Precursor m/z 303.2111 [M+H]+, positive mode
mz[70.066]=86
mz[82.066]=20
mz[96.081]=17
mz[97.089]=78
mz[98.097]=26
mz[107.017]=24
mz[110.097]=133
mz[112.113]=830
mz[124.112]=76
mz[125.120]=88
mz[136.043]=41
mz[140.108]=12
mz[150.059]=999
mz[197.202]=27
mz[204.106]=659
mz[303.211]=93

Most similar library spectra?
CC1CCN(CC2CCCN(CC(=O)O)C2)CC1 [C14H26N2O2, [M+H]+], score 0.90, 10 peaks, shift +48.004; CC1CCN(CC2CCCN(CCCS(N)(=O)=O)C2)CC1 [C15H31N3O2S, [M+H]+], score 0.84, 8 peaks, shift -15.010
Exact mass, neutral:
302.2028
Candidate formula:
C15H30N2O2S
MS2 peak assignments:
204.106 C9H18NO2S+, 150.059 C5H12NO2S+, 125.120 C8H15N+, 112.113 C7H14N+, 110.097 C7H12N+
Exam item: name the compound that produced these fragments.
1-{[1-(2-methanesulfonylethyl)piperidin-3-yl]methyl}-4-methylpiperidine
Enter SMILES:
CC1CCN(CC2CCCN(CCS(C)(=O)=O)C2)CC1
Which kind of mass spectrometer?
Bruker timsTOF Pro 2
Energy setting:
40 eV
Collision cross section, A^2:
165.9
